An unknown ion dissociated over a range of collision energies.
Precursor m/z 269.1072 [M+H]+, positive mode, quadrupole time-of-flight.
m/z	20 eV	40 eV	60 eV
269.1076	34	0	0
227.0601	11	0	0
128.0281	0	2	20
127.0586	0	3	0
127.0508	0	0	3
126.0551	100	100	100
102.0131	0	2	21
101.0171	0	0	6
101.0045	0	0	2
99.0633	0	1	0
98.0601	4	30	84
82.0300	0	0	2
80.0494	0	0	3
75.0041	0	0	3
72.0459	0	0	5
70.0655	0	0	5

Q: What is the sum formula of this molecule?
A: C11H16N4O2S
Q: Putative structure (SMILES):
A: CC(C)n1cnnc1SCCN1C(=O)CCC1=O
